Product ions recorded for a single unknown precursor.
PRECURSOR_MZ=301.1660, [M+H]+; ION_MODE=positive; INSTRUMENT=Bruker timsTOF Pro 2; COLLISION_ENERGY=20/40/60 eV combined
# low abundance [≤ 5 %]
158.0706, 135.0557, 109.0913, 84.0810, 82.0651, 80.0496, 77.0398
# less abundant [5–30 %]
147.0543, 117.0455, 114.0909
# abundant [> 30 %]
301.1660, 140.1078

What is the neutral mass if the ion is [M+H]+? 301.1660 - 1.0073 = 300.1587 Da.
Formula: C16H20N4O2, +0.3 ppm, RDBE 9 (one of 28 candidates at 10 ppm).
Fragment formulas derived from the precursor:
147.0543 C8H7N2O+, loss of C8H14N2O
140.1078 C8H14NO+, loss of C8H7N3O
117.0455 C7H5N2+, loss of C9H16N2O2
114.0909 C6H12NO+, loss of C10H9N3O
84.0810 C5H10N+, loss of C11H11N3O2
80.0496 C5H6N+, loss of C11H15N3O2
Correct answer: Cc1nc(C(=O)NCC2CN(C3CC3)CCO2)ccc1C#N with formula C16H20N4O2
